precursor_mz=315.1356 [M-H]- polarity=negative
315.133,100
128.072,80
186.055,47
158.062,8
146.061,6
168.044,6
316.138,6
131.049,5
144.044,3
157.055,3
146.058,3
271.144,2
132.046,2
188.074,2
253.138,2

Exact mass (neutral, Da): 316.1423. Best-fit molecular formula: C17H20N2O4. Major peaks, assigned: 186.055 C11H8NO2-; 168.044 C11H6NO-; 158.062 C10H8NO-; 146.061 C9H8NO-; 128.072 C6H10NO2-. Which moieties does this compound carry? carboxylic acid, amide, lactam, benzene ring, piperidine. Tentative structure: O=C(O)C1CCCCN1C(=O)CN1C(=O)CCc2ccccc21. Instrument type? Bruker timsTOF Pro 2. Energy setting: stepped 20/40/60 eV. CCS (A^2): 188.3.
